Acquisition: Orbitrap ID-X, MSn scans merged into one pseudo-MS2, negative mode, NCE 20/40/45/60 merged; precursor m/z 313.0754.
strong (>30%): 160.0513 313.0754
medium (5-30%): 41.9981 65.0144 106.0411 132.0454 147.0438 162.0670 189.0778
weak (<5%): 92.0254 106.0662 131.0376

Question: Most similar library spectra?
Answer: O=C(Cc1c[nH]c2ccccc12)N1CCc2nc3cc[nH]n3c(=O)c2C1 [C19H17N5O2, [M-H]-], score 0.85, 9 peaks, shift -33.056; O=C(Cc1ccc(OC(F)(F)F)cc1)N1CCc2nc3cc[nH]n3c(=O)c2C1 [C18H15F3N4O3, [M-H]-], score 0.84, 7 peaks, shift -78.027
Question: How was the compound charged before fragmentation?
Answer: [M-H]-
Question: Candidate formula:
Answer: C15H14N4O2S
Question: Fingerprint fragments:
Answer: 41.9981 = cyanate
Question: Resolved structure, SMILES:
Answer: O=C(Cc1cccs1)N1CCc2nc3cc[nH]n3c(=O)c2C1
